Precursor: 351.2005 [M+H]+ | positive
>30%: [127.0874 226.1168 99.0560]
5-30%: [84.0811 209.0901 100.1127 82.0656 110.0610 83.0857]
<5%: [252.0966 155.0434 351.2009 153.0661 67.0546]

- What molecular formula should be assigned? C15H25F3N4O2
- rdbe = 4
- Annotation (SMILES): O=C(NC1CCCCC1)NC1CCN(C(=O)NCC(F)(F)F)CC1
- MS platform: Bruker timsTOF Pro 2
- Collision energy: stepped 20/40/60 eV
- Collision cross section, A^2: 178.6
